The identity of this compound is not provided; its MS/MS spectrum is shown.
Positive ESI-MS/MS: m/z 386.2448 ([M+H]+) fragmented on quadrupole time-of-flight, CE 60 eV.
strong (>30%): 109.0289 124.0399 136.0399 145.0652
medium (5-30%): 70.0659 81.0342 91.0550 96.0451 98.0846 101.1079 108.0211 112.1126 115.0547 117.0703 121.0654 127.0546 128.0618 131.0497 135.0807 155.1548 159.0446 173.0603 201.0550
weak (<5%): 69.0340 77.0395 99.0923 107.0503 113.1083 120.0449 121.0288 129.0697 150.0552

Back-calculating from [M+H]+, 386.2448 - 1.0073 yields a neutral mass of 385.2375 Da.
44 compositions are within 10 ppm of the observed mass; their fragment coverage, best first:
C22H31N3O3 +2.5 ppm, 92%
C16H32N7O2P +5.2 ppm, 84%
C15H28FN9O2 +6.6 ppm, 81%
C19H32FN3O4 -0.4 ppm, 68%
Scoring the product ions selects C22H31N3O3 (mass error +2.5 ppm, RDBE 9).
Identify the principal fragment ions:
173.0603 C11H9O2+, loss of C11H23N3O
145.0652 C10H9O+, loss of C12H23N3O2
136.0399 C7H6NO2+, loss of C15H26N2O
127.0546 C10H7+, loss of C12H25N3O3
124.0399 C6H6NO2+, loss of C16H26N2O
109.0289 C6H5O2+, loss of C16H27N3O
96.0451 C5H6NO+, loss of C17H26N2O2
Which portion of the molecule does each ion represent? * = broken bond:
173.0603 *c1occc1COc1ccccc1
136.0399 *CNC(=O)c1occc1C*
109.0289 *Cc1ccoc1C(*)=O
Our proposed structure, CC(C)C(CNC(=O)c1occc1COc1ccccc1)N1CCN(C)CC1, matches the formula C22H31N3O3.
